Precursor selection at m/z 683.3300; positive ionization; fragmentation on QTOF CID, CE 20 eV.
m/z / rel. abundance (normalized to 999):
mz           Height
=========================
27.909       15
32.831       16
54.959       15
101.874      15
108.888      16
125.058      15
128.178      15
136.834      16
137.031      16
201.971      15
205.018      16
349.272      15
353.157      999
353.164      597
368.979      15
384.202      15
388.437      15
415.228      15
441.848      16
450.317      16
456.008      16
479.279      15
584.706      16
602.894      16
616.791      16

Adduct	[2M+Na]+
Formula	C17H22N4O3
Name	9-methyl-N-[5-(2-methylfuran-3-yl)-1,2-oxazol-3-yl]-3,9-diazabicyclo[4.2.1]nonane-3-carboxamide
Smiles	N1(C(=O)Nc2cc(-c3ccoc3C)on2)CCC2CCC(C1)N2C
